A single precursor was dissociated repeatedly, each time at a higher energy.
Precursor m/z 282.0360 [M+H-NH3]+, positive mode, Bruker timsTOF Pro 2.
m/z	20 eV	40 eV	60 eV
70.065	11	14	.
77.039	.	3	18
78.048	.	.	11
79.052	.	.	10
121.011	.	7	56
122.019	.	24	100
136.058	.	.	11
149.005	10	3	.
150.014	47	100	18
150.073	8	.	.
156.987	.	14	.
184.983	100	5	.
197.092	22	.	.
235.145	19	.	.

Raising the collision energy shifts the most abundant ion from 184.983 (C8H6ClOS+) to 122.019 (C7H6S+).
1. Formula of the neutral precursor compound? C13H15ClN2O2S
2. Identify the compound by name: (2R)-1-[(1R,2R)-2-(5-chlorothiophen-2-yl)cyclopropanecarbonyl]pyrrolidine-2-carboxamide
3. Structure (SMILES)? NC(=O)C1CCCN1C(=O)C1CC1c1ccc(Cl)s1
